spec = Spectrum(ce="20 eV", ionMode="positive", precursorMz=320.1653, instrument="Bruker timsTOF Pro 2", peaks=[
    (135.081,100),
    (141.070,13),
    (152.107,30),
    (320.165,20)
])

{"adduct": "[M+H]+", "neutral_mass": "319.1572", "formula": "C21H21NO2", "precursor_ion": "C21H22NO2+", "fragments": "152.107 C9H14NO+, 141.070 C11H9+, 135.081 C9H11O+", "smiles": "c12ccccc1ccc(CC(=O)NCCc1ccc(OC)cc1)c2"}
